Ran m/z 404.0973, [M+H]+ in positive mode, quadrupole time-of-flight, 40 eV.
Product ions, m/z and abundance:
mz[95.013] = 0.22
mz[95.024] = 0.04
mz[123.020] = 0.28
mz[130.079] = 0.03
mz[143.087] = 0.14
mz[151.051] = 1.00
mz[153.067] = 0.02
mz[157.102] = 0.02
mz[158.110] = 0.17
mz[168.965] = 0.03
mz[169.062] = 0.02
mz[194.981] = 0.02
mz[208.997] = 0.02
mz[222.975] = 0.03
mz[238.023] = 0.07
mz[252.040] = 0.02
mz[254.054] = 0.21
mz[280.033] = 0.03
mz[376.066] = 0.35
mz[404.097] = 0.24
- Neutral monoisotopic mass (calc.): 403.0895
- Major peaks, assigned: 376.066 C17H19BrN3O2+; 151.051 C7H7N2O2+; 123.020 C5H3N2O2+
- Can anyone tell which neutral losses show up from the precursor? C2H4 (ethylene) to 376.066
- what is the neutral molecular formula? C19H22BrN3O2
- Assigned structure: CCn1nc(C(=O)N2CCC(C)(c3ccc(Br)cc3)CC2)ccc1=O
